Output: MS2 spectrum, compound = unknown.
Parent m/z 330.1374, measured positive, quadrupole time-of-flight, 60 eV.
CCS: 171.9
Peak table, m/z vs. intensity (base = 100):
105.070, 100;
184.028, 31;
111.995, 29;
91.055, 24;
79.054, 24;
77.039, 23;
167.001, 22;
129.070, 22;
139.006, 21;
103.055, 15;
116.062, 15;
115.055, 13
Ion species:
[M+H]+
Write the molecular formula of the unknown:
C18H20ClN3O
Putative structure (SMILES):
Cc1ccc(CC2CCCN2c2ncc(C(N)=O)cc2Cl)cc1
